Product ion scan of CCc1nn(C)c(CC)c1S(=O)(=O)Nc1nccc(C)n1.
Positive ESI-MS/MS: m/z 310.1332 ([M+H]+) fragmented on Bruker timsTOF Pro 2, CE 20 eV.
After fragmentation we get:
139.1235 <1.00> C8H15N2+; 310.1340 <0.79> C13H20N5O2S+; 201.0697 <0.29> C8H13N2O2S+; 137.1078 <0.16> C8H13N2+; 172.0180 <0.09>; 110.0715 <0.04> C5H8N3+
